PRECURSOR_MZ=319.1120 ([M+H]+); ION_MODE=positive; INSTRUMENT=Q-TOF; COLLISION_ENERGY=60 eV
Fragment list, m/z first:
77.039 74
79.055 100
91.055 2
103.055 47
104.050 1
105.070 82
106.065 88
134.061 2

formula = C16H18N2O3S
rdbe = 9
smiles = Cc1ccc(S(=O)(=O)NC(C(N)=O)c2ccccc2)c(C)c1
